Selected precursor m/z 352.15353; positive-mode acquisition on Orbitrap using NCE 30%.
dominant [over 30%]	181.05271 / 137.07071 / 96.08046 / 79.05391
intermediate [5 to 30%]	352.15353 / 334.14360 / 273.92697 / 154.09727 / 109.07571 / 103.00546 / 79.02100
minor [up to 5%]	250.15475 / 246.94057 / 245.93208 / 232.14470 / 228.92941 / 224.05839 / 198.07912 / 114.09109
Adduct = [M+H]+
Neutral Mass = 351.1462
Formula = C16H22ClN5O2
Fragments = 137.07071 C7H9N2O+, 96.08046 C6H10N+, 79.05391 C6H7+
Smiles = Clc1cnn(CC2CC(O)C(NC(=O)Cc3cc(C)nn3C)C2)c1
